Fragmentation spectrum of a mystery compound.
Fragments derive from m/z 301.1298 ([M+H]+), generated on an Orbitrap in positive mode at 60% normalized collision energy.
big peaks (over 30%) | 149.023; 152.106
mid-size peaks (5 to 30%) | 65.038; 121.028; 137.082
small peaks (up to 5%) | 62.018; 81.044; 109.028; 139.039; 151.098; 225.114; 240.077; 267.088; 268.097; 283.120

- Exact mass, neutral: 300.1222
- MolecularFormula: C15H16N4O3
- Deduced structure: CN(C)c1nccc(CNC(=O)c2ccc3c(c2)OCO3)n1
